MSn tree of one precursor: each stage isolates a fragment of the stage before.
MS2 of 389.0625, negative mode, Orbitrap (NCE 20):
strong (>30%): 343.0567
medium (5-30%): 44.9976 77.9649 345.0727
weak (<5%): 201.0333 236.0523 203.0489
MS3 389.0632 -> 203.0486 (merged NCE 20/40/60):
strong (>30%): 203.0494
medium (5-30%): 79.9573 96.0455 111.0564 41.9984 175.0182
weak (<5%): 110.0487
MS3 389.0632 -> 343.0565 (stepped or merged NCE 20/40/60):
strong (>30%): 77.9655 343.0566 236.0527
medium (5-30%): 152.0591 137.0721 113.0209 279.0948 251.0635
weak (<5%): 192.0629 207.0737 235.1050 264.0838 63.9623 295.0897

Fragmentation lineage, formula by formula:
C15H15F2N2O6S- -(CH2O2)-> C14H13F2N2O4S-
Give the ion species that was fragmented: [M+HCOO]-
Empirical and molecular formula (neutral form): C14H14F2N2O4S
Structure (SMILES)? CCN1C=C(C(=O)OCc2cc(F)cc(F)c2)C(C)=NS1(=O)=O
Name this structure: 3,5-DIFLUOROBENZYL 2-ETHYL-5-METHYL-2H-1,2,6-THIADIAZINE-4-CARBOXYLATE 1,1-DIOXIDE
